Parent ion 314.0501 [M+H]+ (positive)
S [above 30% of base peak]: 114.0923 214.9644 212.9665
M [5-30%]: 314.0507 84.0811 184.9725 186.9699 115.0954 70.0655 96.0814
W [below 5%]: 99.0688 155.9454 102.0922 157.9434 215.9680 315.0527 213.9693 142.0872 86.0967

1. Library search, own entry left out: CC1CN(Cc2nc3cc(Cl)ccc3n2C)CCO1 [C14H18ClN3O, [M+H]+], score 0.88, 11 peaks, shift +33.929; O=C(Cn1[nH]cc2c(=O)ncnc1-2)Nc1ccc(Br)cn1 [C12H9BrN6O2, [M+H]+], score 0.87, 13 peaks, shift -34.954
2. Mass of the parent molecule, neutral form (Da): 313.0426
3. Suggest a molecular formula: C12H16BrN3O2
4. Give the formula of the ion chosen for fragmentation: C12H17BrN3O2+
5. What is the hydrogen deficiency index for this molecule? 6
6. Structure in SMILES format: c1nc(NC(=O)CN2CCOC(C)C2)ccc1Br
7. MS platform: Bruker timsTOF Pro 2
8. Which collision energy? stepped 20/40/60 eV
9. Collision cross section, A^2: 164.9
